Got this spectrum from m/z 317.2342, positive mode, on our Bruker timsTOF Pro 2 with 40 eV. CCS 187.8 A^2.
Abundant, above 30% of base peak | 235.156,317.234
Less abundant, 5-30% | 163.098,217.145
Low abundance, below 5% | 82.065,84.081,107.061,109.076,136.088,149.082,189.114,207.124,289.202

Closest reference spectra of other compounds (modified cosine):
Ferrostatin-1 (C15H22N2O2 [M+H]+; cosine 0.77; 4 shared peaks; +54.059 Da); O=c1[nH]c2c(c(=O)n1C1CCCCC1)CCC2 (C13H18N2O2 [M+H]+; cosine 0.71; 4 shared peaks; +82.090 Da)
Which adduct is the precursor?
[M+H]+
Empirical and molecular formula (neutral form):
C18H28N4O
Q: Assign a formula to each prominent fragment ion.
235.156 C12H19N4O+, 217.145 C12H17N4+, 189.114 C10H13N4+, 163.098 C8H11N4+
Which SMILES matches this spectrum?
c1nc(NC2CC2)cc(N2CCC(OC3CCCCC3)CC2)n1
